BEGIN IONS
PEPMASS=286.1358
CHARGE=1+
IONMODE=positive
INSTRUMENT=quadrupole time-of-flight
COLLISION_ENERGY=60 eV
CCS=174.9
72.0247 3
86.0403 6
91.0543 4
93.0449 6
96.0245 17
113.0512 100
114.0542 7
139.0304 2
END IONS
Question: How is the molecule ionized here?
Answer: [M+H]+
Question: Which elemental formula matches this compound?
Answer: C16H16FN3O
Question: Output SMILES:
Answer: O=C(NCC1CC1c1ccccc1)Nc1ccncc1F
